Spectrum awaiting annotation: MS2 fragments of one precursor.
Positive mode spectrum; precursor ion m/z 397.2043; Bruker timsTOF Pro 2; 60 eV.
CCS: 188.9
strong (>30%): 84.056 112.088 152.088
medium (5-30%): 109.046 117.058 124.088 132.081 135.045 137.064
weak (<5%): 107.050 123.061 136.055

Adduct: [M+H]+
Formula: C22H25FN4O2
Smiles: c1cccc2c1OCC(C(Cc1ccc(F)cc1)NCc1nnc(C)n1CC)O2
